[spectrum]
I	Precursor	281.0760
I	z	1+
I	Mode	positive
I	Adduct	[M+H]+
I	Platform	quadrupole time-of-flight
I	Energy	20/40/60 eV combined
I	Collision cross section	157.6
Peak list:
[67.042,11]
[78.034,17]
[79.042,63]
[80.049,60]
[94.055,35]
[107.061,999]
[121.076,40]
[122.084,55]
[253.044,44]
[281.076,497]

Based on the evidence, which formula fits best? C13H13FN2O2S
Determine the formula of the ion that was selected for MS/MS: C13H14FN2O2S+
Assigned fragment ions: 253.044 C11H10FN2O2S+, 122.084 C7H10N2+, 121.076 C7H9N2+, 107.061 C6H7N2+, 80.049 C5H6N+, 79.042 C5H5N+
Determine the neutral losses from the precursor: C2H4 (ethylene) to 253.044
What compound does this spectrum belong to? N-ethyl-2-fluoro-N-(pyridin-4-yl)benzene-1-sulfonamide
Suggested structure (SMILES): CCN(c1ccncc1)S(=O)(=O)c1ccccc1F
